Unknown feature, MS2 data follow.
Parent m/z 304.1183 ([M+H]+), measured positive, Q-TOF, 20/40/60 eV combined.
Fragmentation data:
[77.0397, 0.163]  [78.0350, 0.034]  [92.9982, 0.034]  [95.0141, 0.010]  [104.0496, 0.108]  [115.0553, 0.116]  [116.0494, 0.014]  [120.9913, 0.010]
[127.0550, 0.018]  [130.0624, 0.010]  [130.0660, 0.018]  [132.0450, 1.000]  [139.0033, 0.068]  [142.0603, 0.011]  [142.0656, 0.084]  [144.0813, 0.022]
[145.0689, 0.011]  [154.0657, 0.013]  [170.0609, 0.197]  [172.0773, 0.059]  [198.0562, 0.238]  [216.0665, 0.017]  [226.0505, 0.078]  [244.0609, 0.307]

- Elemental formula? C16H17NO5
- Structure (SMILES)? CC(C)OCc1cccc(NC(=O)c2cc(C(=O)O)co2)c1
